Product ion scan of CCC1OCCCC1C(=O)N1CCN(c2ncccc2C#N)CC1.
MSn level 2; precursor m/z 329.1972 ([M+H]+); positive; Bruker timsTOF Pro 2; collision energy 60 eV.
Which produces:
low abundance | 145.076; 145.053; 144.056; 129.045; 113.097; 93.071; 92.050; 71.050
less abundant | 173.084; 172.088; 120.057; 119.061; 105.045; 103.030; 95.086; 78.035
abundant | 146.072
